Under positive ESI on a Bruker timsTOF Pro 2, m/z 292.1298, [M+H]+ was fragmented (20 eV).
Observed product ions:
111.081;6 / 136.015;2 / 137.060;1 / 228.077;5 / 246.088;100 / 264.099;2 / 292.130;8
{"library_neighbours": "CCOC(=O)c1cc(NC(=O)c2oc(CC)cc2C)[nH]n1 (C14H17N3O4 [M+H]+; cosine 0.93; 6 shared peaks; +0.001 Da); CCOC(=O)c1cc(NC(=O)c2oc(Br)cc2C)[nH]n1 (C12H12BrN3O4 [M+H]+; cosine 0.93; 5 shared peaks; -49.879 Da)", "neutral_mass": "291.1219", "formula": "C14H17N3O4", "smiles": "CCOC(=O)c1cc(NC(=O)c2cc(C)c(CC)o2)[nH]n1"}
